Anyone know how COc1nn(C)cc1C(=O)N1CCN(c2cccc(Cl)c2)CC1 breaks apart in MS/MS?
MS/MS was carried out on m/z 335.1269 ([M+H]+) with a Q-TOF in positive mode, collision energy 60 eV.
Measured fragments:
intense (>30%): 124.0274 139.0506. moderate (5-30%): 71.0612 82.0295.
